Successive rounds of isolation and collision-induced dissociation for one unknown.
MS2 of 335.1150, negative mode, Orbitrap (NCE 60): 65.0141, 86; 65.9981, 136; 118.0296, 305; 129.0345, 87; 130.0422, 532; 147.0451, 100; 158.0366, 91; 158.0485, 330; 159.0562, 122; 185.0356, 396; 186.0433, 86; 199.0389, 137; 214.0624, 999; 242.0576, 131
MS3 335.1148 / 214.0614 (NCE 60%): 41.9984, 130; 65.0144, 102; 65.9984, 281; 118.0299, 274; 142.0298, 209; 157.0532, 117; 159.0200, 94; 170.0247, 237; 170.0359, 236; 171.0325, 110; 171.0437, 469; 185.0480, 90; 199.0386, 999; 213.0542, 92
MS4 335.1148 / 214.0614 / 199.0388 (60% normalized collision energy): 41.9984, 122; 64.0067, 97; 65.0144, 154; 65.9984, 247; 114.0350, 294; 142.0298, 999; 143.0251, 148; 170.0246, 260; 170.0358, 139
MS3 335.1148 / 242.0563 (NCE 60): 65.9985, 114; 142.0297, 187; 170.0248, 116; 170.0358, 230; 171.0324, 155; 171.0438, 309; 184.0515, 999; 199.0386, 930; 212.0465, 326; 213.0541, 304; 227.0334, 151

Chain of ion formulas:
C18H15N4O3-, minus C7H7NO gives C11H8N3O2-, minus CH3 gives C10H5N3O2-
C18H15N4O3-, minus C6H7N gives C12H8N3O3-
adduct: [M-H]-
formula: C18H16N4O3
smiles: CN(Cc1ccncc1)C(=O)c1cn[nH]c1-c1ccc2c(c1)OCO2
